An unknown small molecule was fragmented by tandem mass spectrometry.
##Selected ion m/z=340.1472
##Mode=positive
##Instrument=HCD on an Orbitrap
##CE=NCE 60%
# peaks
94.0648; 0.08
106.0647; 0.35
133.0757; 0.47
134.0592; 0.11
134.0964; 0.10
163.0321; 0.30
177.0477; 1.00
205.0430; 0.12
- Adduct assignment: [M+H]+
- Best-fit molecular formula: C19H21N3OS
- SMILES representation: Cc1cccc2[nH]c(SCC(=O)N(c3ccccc3)C(C)C)nc12
